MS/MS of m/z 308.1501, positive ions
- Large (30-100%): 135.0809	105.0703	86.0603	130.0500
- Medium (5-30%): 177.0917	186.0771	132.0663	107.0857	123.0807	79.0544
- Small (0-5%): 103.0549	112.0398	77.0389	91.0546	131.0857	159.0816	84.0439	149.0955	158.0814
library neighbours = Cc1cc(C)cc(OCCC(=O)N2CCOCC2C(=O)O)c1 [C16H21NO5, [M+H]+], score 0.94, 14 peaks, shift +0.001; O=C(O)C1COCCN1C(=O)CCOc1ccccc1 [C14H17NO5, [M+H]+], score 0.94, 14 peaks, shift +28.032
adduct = [M+H]+
neutral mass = 307.1420
candidate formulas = C16H21NO5 (+2.8 ppm), C9H18FN7O4 (+7.8 ppm), C7H20F3N7OS (+8.5 ppm); 23 CHNOPSFCl formulas within 10 ppm
formula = C16H21NO5
precursor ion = C16H22NO5+
smiles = Cc1cccc(OCCC(=O)N2CCOCC2C(=O)O)c1C
name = 4-[3-(2,3-dimethylphenoxy)propanoyl]morpholine-3-carboxylic acid
instrument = Bruker timsTOF Pro 2
collision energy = 40 eV
ccs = 175.1
